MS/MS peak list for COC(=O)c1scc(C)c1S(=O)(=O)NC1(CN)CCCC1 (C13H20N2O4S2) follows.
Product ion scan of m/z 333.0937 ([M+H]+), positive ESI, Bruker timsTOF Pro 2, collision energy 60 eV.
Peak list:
(77.0393 0.080)
(79.0550 0.484)
(81.0704 1.000)
(98.0971 0.764)
(139.9939 0.031)
